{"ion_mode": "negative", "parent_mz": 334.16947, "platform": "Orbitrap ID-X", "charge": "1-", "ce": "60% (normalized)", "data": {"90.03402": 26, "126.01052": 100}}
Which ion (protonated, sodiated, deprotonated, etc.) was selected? [M-H]-. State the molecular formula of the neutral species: C18H26ClN3O. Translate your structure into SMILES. O=C(NCC1CCN(C2CCCC2)CC1)Nc1ccccc1Cl.
